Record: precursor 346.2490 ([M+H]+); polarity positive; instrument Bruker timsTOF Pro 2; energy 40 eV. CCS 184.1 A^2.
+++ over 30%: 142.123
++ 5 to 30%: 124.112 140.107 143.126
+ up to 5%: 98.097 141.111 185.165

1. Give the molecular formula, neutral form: C20H31N3O2
2. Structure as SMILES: CC(NCC1CCN(CCO)CC1)C(=O)N1CCc2ccccc2C1
3. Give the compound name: 2-({[1-(2-hydroxyethyl)piperidin-4-yl]methyl}amino)-1-(1,2,3,4-tetrahydroisoquinolin-2-yl)propan-1-one
